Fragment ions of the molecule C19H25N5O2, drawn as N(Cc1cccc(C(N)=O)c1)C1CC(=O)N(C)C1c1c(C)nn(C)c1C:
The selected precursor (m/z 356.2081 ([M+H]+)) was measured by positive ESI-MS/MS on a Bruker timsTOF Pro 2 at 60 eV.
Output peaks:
77.0388,0.24 C6H5+ / 79.0543,0.40 C6H7+ / 91.0547,0.42 C7H7+ / 106.0657,0.69 C7H8N+ / 119.0498,0.41 C8H7O+ / 123.0922,0.92 C7H11N2+ / 134.0605,1.00 C8H8NO+ / 135.0920,0.16 C8H11N2+ / 147.0924,0.67 C9H11N2+ / 148.0898,0.43 / 162.1031,0.24 C9H12N3+ / 164.1190,0.23 C9H14N3+
